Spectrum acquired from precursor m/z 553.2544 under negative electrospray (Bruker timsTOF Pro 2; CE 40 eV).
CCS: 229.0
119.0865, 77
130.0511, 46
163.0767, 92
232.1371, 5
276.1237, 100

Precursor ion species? [2M-H]-. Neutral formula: C15H19NO4. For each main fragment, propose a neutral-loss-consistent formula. 276.1237 C15H18NO4-, 130.0511 C5H8NO3-, 119.0865 C9H11-. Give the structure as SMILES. CCC(C(=O)N1CCOCC1C(=O)O)c1ccccc1.
